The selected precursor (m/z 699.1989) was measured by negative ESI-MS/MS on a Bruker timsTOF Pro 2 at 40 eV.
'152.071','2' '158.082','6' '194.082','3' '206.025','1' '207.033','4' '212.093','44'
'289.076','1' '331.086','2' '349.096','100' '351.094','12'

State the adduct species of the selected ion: [2M-H]-
Exact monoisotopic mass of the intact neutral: 350.1033
Formula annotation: C17H19ClN2O4
Which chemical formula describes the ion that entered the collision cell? C34H37Cl2N4O8-
Major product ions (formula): 349.096 C17H18ClN2O4-, 207.033 C10H8ClN2O-, 194.082 C10H12NO3-, 158.082 C7H12NO3-
Annotated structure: O=C(O)CC1(NCc2cc(-c3ccc(Cl)cc3)no2)CCOCC1
Identity: 2-[4-({[3-(4-chlorophenyl)-1,2-oxazol-5-yl]methyl}amino)oxan-4-yl]acetic acid
